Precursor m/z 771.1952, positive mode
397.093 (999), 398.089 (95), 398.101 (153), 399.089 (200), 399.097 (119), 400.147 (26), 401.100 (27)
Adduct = [2M+Na]+
Formula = C19H19ClN2O4
Precursor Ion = C38H38Cl2N4NaO8+
Instrument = Bruker timsTOF Pro 2
Collision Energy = stepped 20/40/60 eV
Ccs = 267.8
